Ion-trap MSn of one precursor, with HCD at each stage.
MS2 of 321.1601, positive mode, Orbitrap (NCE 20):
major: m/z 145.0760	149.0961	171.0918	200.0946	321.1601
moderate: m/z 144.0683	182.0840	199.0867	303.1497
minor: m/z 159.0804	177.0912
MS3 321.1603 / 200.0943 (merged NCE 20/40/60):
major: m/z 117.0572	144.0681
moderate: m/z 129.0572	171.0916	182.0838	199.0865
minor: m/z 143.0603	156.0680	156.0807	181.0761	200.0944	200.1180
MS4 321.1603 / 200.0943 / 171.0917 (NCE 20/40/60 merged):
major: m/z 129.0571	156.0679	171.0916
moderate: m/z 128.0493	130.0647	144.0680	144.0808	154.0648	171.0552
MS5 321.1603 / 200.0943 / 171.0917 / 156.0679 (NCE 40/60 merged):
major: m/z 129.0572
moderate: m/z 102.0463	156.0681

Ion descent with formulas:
C20H21N2O2+, minus C8H9O gives C12H12N2O+, minus CHO gives C11H11N2+, minus CH3 gives C10H8N2+
Which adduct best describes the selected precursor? [M+H]+. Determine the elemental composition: C20H20N2O2. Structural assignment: Cc1ccc(OC(C)C(=O)Nc2cccc3cccnc23)c(C)c1. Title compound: 2-(2,4-dimethylphenoxy)-N-(8-quinolinyl)propanamide.
